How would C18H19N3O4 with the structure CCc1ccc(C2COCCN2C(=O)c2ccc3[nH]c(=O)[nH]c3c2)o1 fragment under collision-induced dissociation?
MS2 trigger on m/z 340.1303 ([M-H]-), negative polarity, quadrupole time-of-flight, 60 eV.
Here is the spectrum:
big peaks: 132.0327, 158.0372 | mid-size peaks: 131.0254, 146.0495, 172.0536, 202.0575 | small peaks: 145.0414
CCS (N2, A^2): 195.8
